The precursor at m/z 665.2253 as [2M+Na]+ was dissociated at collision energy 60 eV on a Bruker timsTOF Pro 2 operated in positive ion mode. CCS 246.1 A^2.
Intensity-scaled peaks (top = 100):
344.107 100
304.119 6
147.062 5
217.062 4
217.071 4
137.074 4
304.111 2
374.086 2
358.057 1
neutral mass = 321.1176
precursor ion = C34H34F4N2NaO6+
fragments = 344.107 C17H17F2NNaO3+
formula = C17H17F2NO3
name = 4-[(3,4-difluorophenyl)methoxy]-N-(2-hydroxyethyl)-N-methylbenzamide
smiles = c1cc(COc2ccc(C(=O)N(C)CCO)cc2)cc(F)c1F
